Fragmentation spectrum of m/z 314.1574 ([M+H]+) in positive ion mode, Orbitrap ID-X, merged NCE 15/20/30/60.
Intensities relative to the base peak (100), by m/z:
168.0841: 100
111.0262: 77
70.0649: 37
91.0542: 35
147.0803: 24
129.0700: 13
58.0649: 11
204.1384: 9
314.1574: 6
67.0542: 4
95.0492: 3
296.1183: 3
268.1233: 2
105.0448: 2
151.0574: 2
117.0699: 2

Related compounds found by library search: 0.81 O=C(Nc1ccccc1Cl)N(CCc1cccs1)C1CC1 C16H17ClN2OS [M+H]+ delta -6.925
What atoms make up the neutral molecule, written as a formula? C19H23NOS
Molecular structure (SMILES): O=C(CCCc1ccccc1)N(CCc1cccs1)C1CC1
